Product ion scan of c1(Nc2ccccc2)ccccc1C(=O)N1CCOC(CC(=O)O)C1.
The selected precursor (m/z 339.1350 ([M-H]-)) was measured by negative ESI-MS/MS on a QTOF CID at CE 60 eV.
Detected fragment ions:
Peak m/z	Relative intensity	assignment
92.0514	19	C6H6N-
166.0662	66	C12H8N-
168.0824	100	C12H10N-
194.0613	6	C13H8NO-
